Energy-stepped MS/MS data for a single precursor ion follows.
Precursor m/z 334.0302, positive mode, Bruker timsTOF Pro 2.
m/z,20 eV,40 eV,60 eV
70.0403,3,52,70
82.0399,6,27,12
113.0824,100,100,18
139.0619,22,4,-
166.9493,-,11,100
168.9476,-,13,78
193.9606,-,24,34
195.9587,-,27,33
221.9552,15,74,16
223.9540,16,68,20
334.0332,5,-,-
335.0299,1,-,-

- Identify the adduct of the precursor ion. [M+H]+
- Formula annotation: C13H12BrN5O
- Connectivity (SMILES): CN(Cc1nnc[nH]1)C(=O)c1cc2cc(Br)ccc2[nH]1
